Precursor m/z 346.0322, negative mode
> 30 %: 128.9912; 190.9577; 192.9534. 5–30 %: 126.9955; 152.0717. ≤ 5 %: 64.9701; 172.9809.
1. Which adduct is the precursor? [M-H]-
2. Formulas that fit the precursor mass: C14H15ClFNO4S (+0.1 ppm), C10H20Cl2N3O2PS (+1.1 ppm), C11H17F3NO2PS2 (+1.3 ppm), C13H7F2N7OS (-1.8 ppm), C13H4F3N7O2 (+4.7 ppm); 56 CHNOPSFCl formulas within 5 ppm
3. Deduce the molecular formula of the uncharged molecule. C14H15ClFNO4S
4. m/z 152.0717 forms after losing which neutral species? C6H4ClFO2S
5. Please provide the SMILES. O=C(O)C1C2CCCC2CN1S(=O)(=O)c1cccc(Cl)c1F
6. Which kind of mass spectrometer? Orbitrap ID-X
7. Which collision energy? 30% (normalized)
